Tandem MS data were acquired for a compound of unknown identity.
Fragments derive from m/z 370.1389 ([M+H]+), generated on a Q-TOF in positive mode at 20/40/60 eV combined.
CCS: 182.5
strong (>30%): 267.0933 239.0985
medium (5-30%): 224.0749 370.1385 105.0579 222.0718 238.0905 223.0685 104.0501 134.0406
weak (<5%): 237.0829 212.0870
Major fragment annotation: 267.0933 C16H12FN2O+, 239.0985 C15H12FN2+, 238.0905 C15H11FN2+, 224.0749 C14H9FN2+, 222.0718 C15H9FN+. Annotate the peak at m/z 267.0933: C16H12FN2O+. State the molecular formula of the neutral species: C20H20FN3OS. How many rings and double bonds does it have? 12. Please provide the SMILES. Cc1c(NCc2cc(F)ccc2C#N)cccc1C(=O)N1CCSCC1.
